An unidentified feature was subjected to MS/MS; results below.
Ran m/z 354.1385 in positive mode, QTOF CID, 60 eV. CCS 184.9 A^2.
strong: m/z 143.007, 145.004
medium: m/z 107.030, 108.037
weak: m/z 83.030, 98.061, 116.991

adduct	[M+H]+
formula	C17H21ClFN3O2
smiles	O=C1CCCC(C(=O)NC2CCN(Cc3ccc(Cl)cc3F)C2)N1
